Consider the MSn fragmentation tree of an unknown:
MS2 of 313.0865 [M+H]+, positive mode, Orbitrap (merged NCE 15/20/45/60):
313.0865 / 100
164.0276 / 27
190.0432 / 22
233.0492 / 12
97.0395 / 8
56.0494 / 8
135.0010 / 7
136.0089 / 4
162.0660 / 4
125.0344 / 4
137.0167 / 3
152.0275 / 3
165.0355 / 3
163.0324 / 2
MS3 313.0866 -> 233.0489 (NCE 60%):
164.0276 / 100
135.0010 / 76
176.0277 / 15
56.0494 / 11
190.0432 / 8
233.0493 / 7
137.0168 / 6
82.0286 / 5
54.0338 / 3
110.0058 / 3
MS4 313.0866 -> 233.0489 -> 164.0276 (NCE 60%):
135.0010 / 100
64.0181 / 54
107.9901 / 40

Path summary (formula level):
C14H13N6OS+ -(C4H4N2)-> C10H9N4OS+ -(C3H3NO)-> C7H6N3S+
Determine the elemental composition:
C14H12N6OS
Structure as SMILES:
O=C(NC1CN(c2ncnc3ccsc23)C1)c1cnccn1
